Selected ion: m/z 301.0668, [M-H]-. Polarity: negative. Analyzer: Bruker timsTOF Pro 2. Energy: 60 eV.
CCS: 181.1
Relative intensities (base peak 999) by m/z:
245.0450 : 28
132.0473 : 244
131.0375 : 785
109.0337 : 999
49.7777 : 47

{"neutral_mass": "302.0737", "formula": "C12H15FN2O4S", "smiles": "CC(=O)Nc1cc(S(=O)(=O)NC2CCOC2)ccc1F", "name": "N-{2-fluoro-5-[(oxolan-3-yl)sulfamoyl]phenyl}acetamide"}
